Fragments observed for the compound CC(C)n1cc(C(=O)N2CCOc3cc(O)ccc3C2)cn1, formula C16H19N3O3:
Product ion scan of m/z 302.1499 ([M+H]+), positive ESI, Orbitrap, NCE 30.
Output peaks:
strong (>30%): 137.0707 [C7H9N2O+]
medium (5-30%): 95.0237 [C4H3N2O+] 180.1132 [C9H14N3O+]
weak (<5%): 138.0660 [C6H8N3O+]
